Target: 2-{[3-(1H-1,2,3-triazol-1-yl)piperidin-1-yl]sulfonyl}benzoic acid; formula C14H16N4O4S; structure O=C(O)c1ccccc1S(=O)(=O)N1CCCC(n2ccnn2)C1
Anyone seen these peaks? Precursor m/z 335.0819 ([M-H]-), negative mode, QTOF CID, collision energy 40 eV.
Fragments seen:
[68.0253,55], [77.0394,76], [92.0504,179], [93.0345,53], [94.0659,272], [123.0923,116], [141.0011,1000], [156.0121,474]
